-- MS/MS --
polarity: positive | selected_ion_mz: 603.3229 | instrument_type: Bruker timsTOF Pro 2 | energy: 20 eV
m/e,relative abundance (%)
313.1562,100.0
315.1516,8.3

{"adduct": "[2M+Na]+", "neutral_mass": "290.1664", "formula": "C13H26N2O3S"}
